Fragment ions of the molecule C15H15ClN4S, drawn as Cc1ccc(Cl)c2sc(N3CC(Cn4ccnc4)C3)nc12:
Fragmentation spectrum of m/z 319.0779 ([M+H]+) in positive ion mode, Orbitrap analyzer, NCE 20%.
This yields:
strong (>30%): 319.0777
medium (5-30%): 302.0514 121.0758 109.0758 199.0090
weak (<5%): 211.0091 251.0404
